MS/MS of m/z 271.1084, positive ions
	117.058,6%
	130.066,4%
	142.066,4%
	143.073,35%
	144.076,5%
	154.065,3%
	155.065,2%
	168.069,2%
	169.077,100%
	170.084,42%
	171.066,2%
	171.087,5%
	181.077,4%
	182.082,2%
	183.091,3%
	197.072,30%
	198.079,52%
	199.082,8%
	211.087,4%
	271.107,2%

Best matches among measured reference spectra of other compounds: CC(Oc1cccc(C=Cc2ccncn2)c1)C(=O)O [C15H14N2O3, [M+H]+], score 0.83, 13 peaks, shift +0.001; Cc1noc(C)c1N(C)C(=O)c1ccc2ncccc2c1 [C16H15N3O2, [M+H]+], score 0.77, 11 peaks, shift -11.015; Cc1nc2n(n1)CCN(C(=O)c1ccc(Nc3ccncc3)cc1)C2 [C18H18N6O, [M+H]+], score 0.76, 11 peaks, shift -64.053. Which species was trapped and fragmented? [M+H]+. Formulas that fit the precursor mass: C15H14N2O3 (+2.5 ppm), C12H21ClF2S (-3.5 ppm), C15H17ClF2 (+9.0 ppm); 29 CHNOPSFCl formulas within 10 ppm. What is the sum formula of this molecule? C15H14N2O3. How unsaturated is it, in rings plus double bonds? 10. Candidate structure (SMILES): COC(=O)COc1ccc(C=Cc2ccncn2)cc1. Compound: methyl 2-{4-[2-(pyrimidin-4-yl)ethenyl]phenoxy}acetate. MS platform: Bruker timsTOF Pro 2. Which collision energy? 40 eV. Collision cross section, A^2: 170.3.
